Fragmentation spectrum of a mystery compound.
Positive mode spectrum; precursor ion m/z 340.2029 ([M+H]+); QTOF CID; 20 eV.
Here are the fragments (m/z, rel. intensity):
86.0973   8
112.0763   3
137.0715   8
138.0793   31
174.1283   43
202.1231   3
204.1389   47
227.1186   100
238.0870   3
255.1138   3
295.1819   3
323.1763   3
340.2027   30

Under [M+H]+, neutral M equals 340.2029 - 1.0073 = 339.1956 Da.
Note: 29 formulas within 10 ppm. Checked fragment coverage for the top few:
C11H27FN7O2P +2.5 ppm, 93%
C20H25N3O2 +2.8 ppm, 97%
C10H23F2N9O2 +4.0 ppm, 93%
C15H26ClN7 +5.3 ppm, 93%
C13H22FN9O +7.3 ppm, 92%
Consensus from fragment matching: C20H25N3O2 (+2.8 ppm error, RDBE 10).
With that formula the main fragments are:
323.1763 C20H23N2O2+, loss of ammonia (H3N)
227.1186 C14H15N2O+, loss of C6H11NO
204.1389 C13H18NO+, loss of C7H8N2O
202.1231 C13H16NO+, loss of C7H10N2O
174.1283 C12H16N+, loss of C8H10N2O2
138.0793 C7H10N2O+, loss of C13H16NO
137.0715 C7H9N2O+, loss of C13H17NO
112.0763 C6H10NO+, loss of C14H16N2O
86.0973 C5H12N+, loss of C15H14N2O2
Observed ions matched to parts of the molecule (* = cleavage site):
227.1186 *C(NCc1ccn(C)c(=O)c1)c1ccccc1
204.1389 *C(C(=O)N1CCCCC1)c1ccccc1
202.1231 *C(C(=O)N1CCCCC1)c1ccccc1
138.0793 *NCc1ccn(C)c(=O)c1
The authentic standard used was 1-methyl-4-({[2-oxo-1-phenyl-2-(piperidin-1-yl)ethyl]amino}methyl)-1,2-dihydropyridin-2-one, C20H25N3O2, SMILES c1cccc(C(NCc2ccn(C)c(=O)c2)C(=O)N2CCCCC2)c1.
